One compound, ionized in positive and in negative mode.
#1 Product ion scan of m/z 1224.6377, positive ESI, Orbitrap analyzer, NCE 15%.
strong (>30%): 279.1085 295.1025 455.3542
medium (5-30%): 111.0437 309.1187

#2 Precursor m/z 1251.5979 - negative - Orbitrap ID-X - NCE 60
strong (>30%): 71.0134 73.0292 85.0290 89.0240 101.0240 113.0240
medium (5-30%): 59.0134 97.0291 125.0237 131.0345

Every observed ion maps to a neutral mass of 1206.6039 from 1224.6377 as [M+NH4]+, 1206.5997 from 1251.5979 as [M+HCOO]-.
Neutral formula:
C58H94O26
Label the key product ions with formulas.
from the [M+HCOO]- precursor, 113.0240 C5H5O3-; 101.0240 C4H5O3-; 89.0240 C3H5O3-; 85.0290 C4H5O2-; 71.0134 C3H3O2-
Is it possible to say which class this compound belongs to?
Triterpenoids
Biosynthetic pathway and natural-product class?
Terpenoids / Triterpenoids
2D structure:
CC(C)=CC1CC(C)(O)C2C3CCC4C5(C)CCC(OC6OCC(O)C(OC7OC(COC8OC(CO)C(O)C(O)C8O)C(O)C(O)C7OC7OCC(O)C(O)C7O)C6OC6OC(C)C(O)C(O)C6O)C(C)(C)C5CCC4(C)C34COC2(C4)O1
What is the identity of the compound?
Jujuboside A
